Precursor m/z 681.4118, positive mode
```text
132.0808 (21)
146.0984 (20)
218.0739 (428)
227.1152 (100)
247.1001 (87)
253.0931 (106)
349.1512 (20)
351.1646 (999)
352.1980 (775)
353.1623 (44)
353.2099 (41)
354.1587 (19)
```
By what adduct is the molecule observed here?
[2M+Na]+
Q: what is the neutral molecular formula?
C19H27N3O2
Annotated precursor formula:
C38H54N6NaO4+
For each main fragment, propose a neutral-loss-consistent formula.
227.1152 C12H16N2NaO+
Annotated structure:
O=C(NCc1cccc(C(=O)N2CCCC2)c1)NC1CCCCC1
Instrument:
Bruker timsTOF Pro 2
CE:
60 eV
CCS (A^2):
263.8
